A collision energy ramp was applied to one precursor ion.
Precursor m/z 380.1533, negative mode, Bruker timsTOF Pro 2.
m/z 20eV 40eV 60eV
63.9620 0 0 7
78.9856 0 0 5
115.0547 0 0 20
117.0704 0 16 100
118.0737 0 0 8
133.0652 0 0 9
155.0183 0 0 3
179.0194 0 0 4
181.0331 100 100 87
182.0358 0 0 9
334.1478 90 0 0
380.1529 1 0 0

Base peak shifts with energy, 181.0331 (C9H9O2S-) first, then 117.0704 (C9H9-) at the top of the ramp.
{"adduct": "[M+HCOO]-", "formula": "C18H25NO3S", "smiles": "CC1CCCC(NC(=O)C2CCS(=O)(=O)c3ccccc32)C1C"}
